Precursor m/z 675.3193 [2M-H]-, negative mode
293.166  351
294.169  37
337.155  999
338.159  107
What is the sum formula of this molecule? C20H22N2O3. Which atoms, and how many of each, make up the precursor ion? C40H43N4O6-. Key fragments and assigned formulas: 337.155 C20H21N2O3-; 293.166 C19H21N2O-. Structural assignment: c1c(C(=O)O)cccc1C(=O)NC1CN(Cc2ccccc2)CC1C. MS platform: Bruker timsTOF Pro 2. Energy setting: 20/40/60 eV combined. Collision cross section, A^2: 264.2.
